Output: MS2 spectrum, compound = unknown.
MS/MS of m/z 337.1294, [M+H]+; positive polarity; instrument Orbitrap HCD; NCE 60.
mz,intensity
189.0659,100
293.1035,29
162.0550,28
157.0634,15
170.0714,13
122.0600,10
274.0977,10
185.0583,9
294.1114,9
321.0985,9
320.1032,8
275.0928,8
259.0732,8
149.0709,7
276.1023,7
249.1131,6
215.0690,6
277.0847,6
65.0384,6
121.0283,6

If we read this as [M+H]+, the neutral should be 337.1294 - 1.0073 = 336.1221 Da.
With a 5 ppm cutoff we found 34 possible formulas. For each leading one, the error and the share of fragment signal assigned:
C18H16N4O3 -0.3 ppm, 98%
C9H18FN8O3P -0.7 ppm, 98%
C12H17N8O2P +2.7 ppm, 87%
C11H13FN10O2 +4.2 ppm, 89%
Rather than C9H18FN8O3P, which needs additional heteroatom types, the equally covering C18H16N4O3 is selected (-0.3 ppm, RDBE 13).
Annotated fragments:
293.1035 C16H13N4O2+, loss of C2H4O
274.0977 C17H12N3O+, loss of CH5NO2
170.0714 C10H8N3+, loss of C8H9NO3
157.0634 C9H7N3+, loss of C9H10NO3
122.0600 C7H8NO+, loss of C11H9N3O2
These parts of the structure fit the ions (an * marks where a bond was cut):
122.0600 *Nc1ccc(OC)cc1
Everything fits COc1ccc(Nc2nccc(Nc3cccc(C(=O)O)c3)n2)cc1, a C18H16N4O3 molecule.
Alternative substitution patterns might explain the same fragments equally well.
